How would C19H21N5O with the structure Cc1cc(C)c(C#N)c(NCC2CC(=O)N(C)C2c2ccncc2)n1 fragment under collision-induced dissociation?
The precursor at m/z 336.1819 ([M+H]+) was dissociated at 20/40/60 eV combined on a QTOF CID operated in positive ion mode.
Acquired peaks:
336.1823 [100], 189.1028 [39], 160.0875 [31], 130.0660 [31], 80.0499 [21]
CCS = 185.5
